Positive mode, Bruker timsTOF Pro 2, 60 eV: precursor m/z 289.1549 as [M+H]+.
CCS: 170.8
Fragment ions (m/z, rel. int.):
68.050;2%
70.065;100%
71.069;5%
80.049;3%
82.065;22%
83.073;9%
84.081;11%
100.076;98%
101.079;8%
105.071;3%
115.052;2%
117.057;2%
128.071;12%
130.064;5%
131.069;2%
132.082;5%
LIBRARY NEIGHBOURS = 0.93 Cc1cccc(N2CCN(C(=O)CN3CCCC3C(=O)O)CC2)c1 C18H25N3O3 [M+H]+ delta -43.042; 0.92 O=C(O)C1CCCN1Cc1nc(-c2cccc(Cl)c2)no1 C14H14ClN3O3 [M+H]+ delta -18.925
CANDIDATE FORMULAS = C16H20N2O3 (+0.8 ppm), C14H22F2N2S (+1.6 ppm), C9H17FN8O2 (+6.2 ppm), C14H17FN6 (-7.8 ppm), C16H20F4 (-8.6 ppm); 20 CHNOPSFCl formulas within 10 ppm
FORMULA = C16H20N2O3
NAME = (2R)-1-[2-oxo-2-(1,2,3,4-tetrahydroisoquinolin-2-yl)ethyl]pyrrolidine-2-carboxylic acid
SMILES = O=C(O)C1CCCN1CC(=O)N1CCc2ccccc2C1
